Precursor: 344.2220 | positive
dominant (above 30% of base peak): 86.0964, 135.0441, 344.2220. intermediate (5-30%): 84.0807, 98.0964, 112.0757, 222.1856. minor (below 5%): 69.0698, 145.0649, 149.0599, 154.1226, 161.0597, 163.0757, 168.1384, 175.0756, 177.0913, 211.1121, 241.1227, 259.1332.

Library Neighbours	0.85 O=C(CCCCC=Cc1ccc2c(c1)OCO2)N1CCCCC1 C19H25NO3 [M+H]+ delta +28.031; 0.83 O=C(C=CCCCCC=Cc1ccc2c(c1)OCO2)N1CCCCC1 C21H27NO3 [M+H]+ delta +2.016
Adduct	[M+H]+
Formula	C21H29NO3
Fragments	135.0441 C8H7O2+, 112.0757 C6H10NO+, 86.0964 C5H12N+
Class	Organoheterocyclic compounds > Benzodioxoles
Np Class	Alkaloids > Lysine alkaloids > Piperidine alkaloids
Smiles	O=C(CCCCCCC=Cc1ccc2c(c1)OCO2)N1CCCCC1
Name	Piperoleine B
Main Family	Piperaceae
Instrument	Orbitrap ID-X
Collision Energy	NCE 30
